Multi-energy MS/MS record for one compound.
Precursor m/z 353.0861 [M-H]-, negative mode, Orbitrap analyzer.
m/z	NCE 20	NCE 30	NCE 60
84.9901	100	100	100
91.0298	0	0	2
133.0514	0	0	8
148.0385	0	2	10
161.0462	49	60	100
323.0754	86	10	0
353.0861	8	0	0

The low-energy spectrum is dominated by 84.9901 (CF3O-), the high-energy spectrum by 161.0462 (C7H5N4O-).
Q: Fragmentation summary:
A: 323.0754 C14H10F3N4O2-; 161.0462 C7H5N4O-; 84.9901 CF3O-
Q: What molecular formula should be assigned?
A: C15H13F3N4O3
Q: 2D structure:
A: Cc1noc2ncnc(NC(CO)c3ccccc3OC(F)(F)F)c12
